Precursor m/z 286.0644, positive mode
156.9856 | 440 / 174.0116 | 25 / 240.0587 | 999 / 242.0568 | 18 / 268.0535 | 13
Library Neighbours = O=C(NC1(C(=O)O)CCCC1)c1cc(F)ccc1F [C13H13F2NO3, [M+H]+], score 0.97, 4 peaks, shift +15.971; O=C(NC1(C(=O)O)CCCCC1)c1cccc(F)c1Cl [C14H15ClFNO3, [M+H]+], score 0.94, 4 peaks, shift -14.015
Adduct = [M+H]+
Candidate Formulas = C13H13ClFNO3 (+1.1 ppm), C22H7N (-2.5 ppm), C8H16ClN3O4S (+7.4 ppm), C11H13Cl2N5 (+8.1 ppm); 40 CHNOPSFCl formulas within 10 ppm
Formula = C13H13ClFNO3
Fragments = 240.0587 C12H12ClFNO+; 156.9856 C7H3ClFO+
Rdbe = 7
Smiles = O=C(NC1(C(=O)O)CCCC1)c1cc(Cl)ccc1F
Instrument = Bruker timsTOF Pro 2
Collision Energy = 20 eV
Ccs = 158.6
